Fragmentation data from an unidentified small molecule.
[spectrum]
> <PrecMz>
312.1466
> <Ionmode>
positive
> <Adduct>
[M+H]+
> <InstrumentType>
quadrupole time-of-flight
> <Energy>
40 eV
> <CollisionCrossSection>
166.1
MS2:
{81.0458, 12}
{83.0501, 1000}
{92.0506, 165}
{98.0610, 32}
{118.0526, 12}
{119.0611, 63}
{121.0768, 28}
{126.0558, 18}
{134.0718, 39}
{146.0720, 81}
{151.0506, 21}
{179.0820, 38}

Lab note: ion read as [M+H]+, so M = 312.1466 - 1.0073 = 311.1393 Da.
Candidates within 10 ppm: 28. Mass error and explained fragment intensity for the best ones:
C13H18FN5O3 -0.1 ppm, 100%
C14H22N3O3P -1.8 ppm, 100%
C16H17N5O2 +3.5 ppm, 100%
Parsimony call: C16H17N5O2 (+3.5 ppm, RDBE 11) beats C13H18FN5O3, which covers the fragments equally but needs more heteroatom kinds.
Fragment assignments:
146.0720 C8H8N3+, loss of C8H10N2O2
134.0718 C7H8N3+, loss of C9H10N2O2
119.0611 C7H7N2+, loss of C9H11N3O2
92.0506 C6H6N+, loss of C10H12N4O2
83.0501 C5H7O+, loss of C11H11N5O
Record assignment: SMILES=Cc1cccnc1-c1noc(C2OCCC2Cn2cccn2)n1; formula=C16H17N5O2
